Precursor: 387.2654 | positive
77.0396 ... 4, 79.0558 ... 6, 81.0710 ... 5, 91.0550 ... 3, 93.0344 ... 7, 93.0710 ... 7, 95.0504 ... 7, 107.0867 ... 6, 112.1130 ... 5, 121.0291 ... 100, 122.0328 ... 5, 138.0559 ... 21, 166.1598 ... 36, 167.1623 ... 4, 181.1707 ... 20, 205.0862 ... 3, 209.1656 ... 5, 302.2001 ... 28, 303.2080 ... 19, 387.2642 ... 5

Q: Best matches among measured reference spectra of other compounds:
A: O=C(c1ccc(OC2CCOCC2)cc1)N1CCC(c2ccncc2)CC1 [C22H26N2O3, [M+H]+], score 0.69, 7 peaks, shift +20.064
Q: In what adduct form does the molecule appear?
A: [M+H]+
Q: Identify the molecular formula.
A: C23H34N2O3
Q: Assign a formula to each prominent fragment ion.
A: 302.2001 C18H26N2O2+; 181.1707 C11H21N2+; 166.1598 C11H20N+; 138.0559 C7H8NO2+; 121.0291 C7H5O2+
Q: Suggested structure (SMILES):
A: c1cc(C(=O)NC2CCC3(CC2)CCN(C)CC3)ccc1OC1CCOCC1
Q: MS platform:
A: Bruker timsTOF Pro 2
Q: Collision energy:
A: 60 eV
Q: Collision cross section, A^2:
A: 217.1
